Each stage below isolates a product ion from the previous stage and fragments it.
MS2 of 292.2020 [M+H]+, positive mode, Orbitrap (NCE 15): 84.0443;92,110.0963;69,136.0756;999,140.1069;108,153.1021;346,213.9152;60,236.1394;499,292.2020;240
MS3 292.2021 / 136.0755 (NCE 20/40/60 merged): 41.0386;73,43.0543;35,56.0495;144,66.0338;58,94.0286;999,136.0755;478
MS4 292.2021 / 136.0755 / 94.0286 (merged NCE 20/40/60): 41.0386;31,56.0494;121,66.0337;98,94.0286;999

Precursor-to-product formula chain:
C16H26N3O2+, minus C8H16N2O gives C8H10NO+, minus C3H6 gives C5H4NO+
Assigned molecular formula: C16H25N3O2. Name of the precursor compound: N-(1-tert-butyl-5-oxopyrrolidin-3-yl)-1-(propan-2-yl)-1H-pyrrole-2-carboxamide. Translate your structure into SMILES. C1C(NC(=O)c2cccn2C(C)C)CC(=O)N1C(C)(C)C.
